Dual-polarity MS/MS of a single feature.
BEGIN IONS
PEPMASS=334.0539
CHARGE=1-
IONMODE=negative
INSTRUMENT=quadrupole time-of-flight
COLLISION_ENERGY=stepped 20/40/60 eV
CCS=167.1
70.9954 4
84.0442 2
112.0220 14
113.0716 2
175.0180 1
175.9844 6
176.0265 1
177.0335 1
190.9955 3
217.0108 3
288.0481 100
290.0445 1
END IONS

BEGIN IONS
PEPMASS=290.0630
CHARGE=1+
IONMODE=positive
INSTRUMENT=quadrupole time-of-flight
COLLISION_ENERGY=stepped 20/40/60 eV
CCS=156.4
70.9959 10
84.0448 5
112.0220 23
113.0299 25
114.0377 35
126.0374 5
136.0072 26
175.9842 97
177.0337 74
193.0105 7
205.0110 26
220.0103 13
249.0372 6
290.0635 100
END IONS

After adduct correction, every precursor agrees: 289.0557 from 334.0539 as [M+HCOO]-, 289.0557 from 290.0630 as [M+H]+.
FORMULA: C10H15N3O3S2
FRAGMENTS: from the [M+HCOO]- precursor, 288.0481 C10H14N3O3S2-; 217.0108 C7H9N2O2S2-; 175.9844 C5H6NO2S2-; 112.0220 C5H6NS-
SMILES: CC(=O)NC1CN(S(=O)(=O)c2sc(C)nc2C)C1
